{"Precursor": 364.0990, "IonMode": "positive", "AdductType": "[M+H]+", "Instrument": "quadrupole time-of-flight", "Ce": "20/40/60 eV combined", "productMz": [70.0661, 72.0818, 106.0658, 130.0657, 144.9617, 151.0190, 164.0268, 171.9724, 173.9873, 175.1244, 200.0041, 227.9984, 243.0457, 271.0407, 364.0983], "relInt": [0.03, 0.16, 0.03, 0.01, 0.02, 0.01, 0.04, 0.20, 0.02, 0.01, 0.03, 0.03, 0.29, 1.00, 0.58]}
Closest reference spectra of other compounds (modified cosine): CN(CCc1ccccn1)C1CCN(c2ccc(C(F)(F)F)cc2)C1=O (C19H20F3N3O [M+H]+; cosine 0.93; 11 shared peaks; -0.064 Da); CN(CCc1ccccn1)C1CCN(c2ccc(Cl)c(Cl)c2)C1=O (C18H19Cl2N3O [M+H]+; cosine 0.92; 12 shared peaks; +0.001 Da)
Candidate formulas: C18H19Cl2N3O (+3.3 ppm), C10H23Cl2N5O3S (+5.1 ppm), C11H16Cl2FN9 (+7.6 ppm); 109 CHNOPSFCl formulas within 10 ppm
Which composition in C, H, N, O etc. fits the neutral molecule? C18H19Cl2N3O
Which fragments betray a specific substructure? 70.0661 = pyrrolinium (proline/pyrrolidine immonium)
Structure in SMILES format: CN(CCc1ccccn1)C1CCN(c2ccc(Cl)cc2Cl)C1=O
